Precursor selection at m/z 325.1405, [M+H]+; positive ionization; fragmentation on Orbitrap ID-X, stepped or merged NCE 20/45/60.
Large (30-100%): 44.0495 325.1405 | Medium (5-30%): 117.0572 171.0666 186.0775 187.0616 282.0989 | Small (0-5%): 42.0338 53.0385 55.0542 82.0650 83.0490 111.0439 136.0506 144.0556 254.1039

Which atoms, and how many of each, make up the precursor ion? C16H17N6O2+. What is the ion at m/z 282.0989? C14H12N5O2+. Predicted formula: C16H16N6O2. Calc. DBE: 12. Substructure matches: secondary amine, pyridine, pyrrolidine, pyrazole. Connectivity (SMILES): c1cnn(-c2cc(-c3noc(C45CNCC4COC5)n3)ccn2)c1.
